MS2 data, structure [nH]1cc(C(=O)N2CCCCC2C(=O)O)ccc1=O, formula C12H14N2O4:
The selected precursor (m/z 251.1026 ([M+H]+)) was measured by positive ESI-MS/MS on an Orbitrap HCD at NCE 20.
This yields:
**Minor** 124.0391 [C6H6NO2+] 128.0705 [C6H10NO2+] 140.0341 [C6H6NO3+] 205.0971 [C11H13N2O2+]
**Moderate** 84.0806 [C5H10N+]
**Major** 122.0235 [C6H4NO2+] 130.0861 [C6H12NO2+] 251.1027 [C12H15N2O4+]
